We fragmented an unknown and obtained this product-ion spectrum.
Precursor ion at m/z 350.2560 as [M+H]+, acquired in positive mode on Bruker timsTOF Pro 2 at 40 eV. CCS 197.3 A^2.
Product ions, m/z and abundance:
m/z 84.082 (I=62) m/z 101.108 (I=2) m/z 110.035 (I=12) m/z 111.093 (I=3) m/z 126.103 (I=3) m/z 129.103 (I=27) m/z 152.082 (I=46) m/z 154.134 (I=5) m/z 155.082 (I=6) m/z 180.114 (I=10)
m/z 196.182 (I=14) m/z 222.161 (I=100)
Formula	C18H31N5O2
Groups	lactam, urea, pyrazole
Name	3-[1-(3-methylbutyl)-5-(propan-2-yl)-1H-pyrazol-4-yl]-1-(2-oxoazepan-3-yl)urea
Smiles	CC(C)CCn1ncc(NC(=O)NC2CCCCNC2=O)c1C(C)C
